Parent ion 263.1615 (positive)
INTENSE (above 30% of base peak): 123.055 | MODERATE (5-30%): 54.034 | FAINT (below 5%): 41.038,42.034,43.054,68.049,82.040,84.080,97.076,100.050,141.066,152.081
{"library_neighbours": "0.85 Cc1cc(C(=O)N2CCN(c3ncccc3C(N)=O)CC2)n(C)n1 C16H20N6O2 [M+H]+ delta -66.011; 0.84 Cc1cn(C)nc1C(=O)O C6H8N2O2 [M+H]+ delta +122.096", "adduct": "[M+H]+", "formula": "C12H18N6O", "fragments": "123.055 C6H7N2O+", "smiles": "Cc1cc(C(=O)NCc2nncn2C(C)C)n(C)n1", "name": "1,3-dimethyl-N-{[4-(propan-2-yl)-4H-1,2,4-triazol-3-yl]methyl}-1H-pyrazole-5-carboxamide", "instrument": "Orbitrap ID-X", "collision_energy": "60% (normalized)"}
